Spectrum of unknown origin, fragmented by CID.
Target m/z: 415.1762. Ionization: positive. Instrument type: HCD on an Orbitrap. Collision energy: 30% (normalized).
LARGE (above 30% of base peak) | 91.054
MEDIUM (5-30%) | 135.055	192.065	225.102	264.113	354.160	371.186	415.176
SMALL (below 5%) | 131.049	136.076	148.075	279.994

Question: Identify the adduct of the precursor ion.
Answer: [M+H]+
Question: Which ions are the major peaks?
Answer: 371.186 C23H23N4O+; 264.113 C16H14N3O+; 192.065 C10H10NO3+; 136.076 C8H10NO+; 91.054 C7H7+
Question: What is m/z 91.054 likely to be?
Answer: C7H7+
Question: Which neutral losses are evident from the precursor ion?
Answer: CO2 (carbon dioxide) to 371.186
Question: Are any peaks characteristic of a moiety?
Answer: 91.054 = benzyl/tropylium
Question: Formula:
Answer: C24H22N4O3
Question: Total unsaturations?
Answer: 16
Question: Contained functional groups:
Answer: amide; carbamate; benzene ring; pyridine
Question: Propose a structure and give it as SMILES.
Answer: CC(NC(=O)OCc1ccccc1)c1ccc(C(=O)Nc2ccnc3[nH]ccc23)cc1
